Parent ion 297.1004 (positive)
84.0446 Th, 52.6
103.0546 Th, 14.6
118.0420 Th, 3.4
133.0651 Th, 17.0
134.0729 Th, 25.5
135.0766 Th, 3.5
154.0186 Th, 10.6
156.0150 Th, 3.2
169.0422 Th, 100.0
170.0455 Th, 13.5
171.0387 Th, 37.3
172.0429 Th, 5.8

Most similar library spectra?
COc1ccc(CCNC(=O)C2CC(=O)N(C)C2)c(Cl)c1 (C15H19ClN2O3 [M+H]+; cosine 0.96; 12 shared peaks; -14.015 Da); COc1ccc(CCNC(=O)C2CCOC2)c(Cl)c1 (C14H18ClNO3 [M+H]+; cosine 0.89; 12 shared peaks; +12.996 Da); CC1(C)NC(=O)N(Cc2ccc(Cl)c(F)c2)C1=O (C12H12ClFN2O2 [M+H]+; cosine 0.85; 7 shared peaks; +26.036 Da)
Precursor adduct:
[M+H]+
Possible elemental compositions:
C14H17ClN2O3 (+1.2 ppm), C10H18FN2O5P (-2.1 ppm), C8H18ClN6O2P (+4.7 ppm), C12H13F5N2O (-5.7 ppm), C7H13F5N4O3 (+7.9 ppm); 39 CHNOPSFCl formulas within 10 ppm
What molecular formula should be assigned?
C14H17ClN2O3
Which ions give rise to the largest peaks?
169.0422 C9H10ClO+; 154.0186 C8H7ClO+; 133.0651 C9H9O+; 103.0546 C8H7+; 84.0446 C4H6NO+
Rings/DBs:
7
SMILES:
COc1ccc(CCNC(=O)C2CCC(=O)N2)c(Cl)c1
Instrument:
Bruker timsTOF Pro 2
Energy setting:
40 eV
Collision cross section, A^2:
155.1
